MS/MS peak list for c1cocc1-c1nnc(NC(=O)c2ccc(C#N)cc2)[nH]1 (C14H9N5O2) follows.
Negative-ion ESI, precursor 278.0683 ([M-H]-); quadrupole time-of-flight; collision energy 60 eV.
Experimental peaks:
147.0310	100	C6H3N4O-
102.0342	28	C7H4N-
175.0261	26	C7H3N4O2-
170.0368	7	C9H4N3O-
146.0225	3
CCS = 162.3
